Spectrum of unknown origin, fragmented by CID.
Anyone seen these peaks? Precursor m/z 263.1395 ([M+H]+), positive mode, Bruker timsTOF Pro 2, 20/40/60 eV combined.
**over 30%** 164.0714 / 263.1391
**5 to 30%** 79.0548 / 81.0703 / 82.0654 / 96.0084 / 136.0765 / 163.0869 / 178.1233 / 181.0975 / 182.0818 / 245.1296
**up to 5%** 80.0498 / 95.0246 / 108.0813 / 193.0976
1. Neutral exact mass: 262.1317
2. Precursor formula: C14H19N2O3+
3. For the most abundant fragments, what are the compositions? 164.0714 C9H10NO2+; 136.0765 C8H10NO+; 82.0654 C5H8N+
4. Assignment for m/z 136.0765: C8H10NO+
5. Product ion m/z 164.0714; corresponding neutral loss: C5H9NO
6. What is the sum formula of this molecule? C14H18N2O3
7. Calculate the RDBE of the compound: 7
8. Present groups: amide; morpholine
9. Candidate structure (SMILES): O=C(c1coc(C2CCCC2)n1)N1C2COCC1C2
